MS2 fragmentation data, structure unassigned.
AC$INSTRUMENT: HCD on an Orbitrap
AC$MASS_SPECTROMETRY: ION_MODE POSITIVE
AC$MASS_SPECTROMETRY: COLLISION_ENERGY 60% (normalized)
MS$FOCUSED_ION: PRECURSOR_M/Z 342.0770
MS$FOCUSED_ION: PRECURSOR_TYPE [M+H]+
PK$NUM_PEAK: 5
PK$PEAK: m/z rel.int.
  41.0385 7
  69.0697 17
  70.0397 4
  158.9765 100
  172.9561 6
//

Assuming [M+H]+, subtracting the adduct gives 342.0770 - 1.0073 = 341.0697 Da for the neutral.
Taking C15H17Cl2N3O2 from the 47 candidates at 5 ppm (-0.2 ppm error, RDBE 8).
The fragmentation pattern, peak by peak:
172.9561 C7H3Cl2O+, loss of C8H15N3O
158.9765 C7H5Cl2+, loss of C8H13N3O2
70.0397 C2H4N3+, loss of C13H14Cl2O2
69.0697 C5H9+, loss of C10H9Cl2N3O2
41.0385 C3H5+, loss of C12H13Cl2N3O2
Cleavage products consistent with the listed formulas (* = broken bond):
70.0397 *n1cncn1
69.0697 *CC(*)CCC
Annotated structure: Propiconazole (C15H17Cl2N3O2), CCCC1COC(Cn2cncn2)(c2ccc(Cl)cc2Cl)O1
Compound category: Halobenzenes
